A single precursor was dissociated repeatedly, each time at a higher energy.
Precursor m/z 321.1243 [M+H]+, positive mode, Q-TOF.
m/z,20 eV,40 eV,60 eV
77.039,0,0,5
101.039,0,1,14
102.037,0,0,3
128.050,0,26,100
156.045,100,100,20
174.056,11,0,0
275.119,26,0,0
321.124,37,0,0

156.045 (C10H6NO+) dominates at low energy and 128.050 (C9H6N+) at high energy.
Q: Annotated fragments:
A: 275.119 C18H15N2O+; 174.056 C10H8NO2+; 156.045 C10H6NO+; 128.050 C9H6N+; 101.039 C8H5+
Q: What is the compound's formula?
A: C19H16N2O3
Q: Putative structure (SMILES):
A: O=C(NC(Cc1ccccc1)C(=O)O)c1cccc2cccnc12
